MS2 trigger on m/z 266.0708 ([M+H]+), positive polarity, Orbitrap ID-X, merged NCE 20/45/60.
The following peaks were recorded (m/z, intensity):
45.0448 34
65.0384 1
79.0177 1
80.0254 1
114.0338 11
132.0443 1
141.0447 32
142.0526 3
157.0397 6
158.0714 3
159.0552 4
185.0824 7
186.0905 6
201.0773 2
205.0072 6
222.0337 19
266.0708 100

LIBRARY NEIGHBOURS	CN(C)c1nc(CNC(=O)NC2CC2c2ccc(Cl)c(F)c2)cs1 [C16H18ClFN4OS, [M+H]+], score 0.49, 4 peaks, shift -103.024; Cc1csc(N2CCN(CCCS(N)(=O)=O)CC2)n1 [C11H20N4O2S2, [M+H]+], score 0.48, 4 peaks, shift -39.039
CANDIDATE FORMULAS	C10H11N5O2S (+0.7 ppm), C6H14ClF2N3O4 (-2.1 ppm), C7H9F2N5O4 (+4.8 ppm); 13 CHNOPSFCl formulas within 5 ppm
FORMULA	C10H11N5O2S
CLASS	Benzenoids > Benzene and substituted derivatives > Benzenesulfonamides
GROUPS	aniline nitrogen; sulfonamide; benzene ring; pyrimidine
SMILES	Nc1cc(Nc2ccc(S(N)(=O)=O)cc2)ncn1
NAME	4-[(6-AMINO-4-PYRIMIDINYL)AMINO]BENZENESULFONAMIDE
